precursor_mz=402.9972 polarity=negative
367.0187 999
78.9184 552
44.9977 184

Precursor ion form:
[M+Cl]-
Monoisotopic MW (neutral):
368.0273
Deduce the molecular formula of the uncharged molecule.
C17H13BrN4O
Identify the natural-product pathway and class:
Alkaloids / Anthranilic acid alkaloids
functional_groups:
amide, aniline nitrogen, benzene ring, pyrimidine, aryl bromide
What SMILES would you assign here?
C=CC(=O)Nc1ccc2ncnc(Nc3cccc(Br)c3)c2c1
Natural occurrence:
Homo sapiens
Instrument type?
Orbitrap ID-X
CE:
NCE 15/20/60 merged
